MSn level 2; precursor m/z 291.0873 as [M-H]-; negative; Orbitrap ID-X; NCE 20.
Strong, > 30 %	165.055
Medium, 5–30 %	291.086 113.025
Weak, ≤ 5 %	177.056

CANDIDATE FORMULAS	C13H18F2O3S (+0.4 ppm), C15H16O6 (-0.4 ppm), C10H16F4O5 (+4.1 ppm), C8H13F5N4O2 (-4.4 ppm), C16H12N4O2 (-5.0 ppm); 25 CHNOPSFCl formulas within 5 ppm
FORMULA	C15H16O6
PRECURSOR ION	C15H15O6-
NP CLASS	Polyketides; Phloroglucinols
SMILES	C1(C)OC(=O)C(Cc2c(O)c(C)cc(C(C)=O)c2O)=C1O
NAME	Peniphenone D
REPORTED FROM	Penicillium dipodomyicola
